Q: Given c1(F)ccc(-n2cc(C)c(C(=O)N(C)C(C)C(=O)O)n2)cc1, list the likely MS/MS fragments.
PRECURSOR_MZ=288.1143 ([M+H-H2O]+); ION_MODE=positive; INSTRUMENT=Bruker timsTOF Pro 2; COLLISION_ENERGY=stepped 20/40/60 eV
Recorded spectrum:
strong (>30%) at m/z 203.062 [C11H8FN2O+].
medium (5-30%) at m/z 95.029 [C6H4F+] 122.041 135.049 146.040 [C9H5FN+] 148.056 260.120 [C14H15FN3O+].
weak (<5%) at m/z 160.044 [C9H5FN2+].
CCS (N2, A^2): 164.1
